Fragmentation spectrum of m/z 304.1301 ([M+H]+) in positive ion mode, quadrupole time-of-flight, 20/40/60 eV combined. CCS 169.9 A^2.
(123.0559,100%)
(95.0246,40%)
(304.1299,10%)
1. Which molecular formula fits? C15H17N3O4
2. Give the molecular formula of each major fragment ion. 123.0559 C6H7N2O+, 95.0246 C4H3N2O+
3. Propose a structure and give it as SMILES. CCn1ccc(C(=O)N(C)c2ccc(OCC(=O)O)cc2)n1
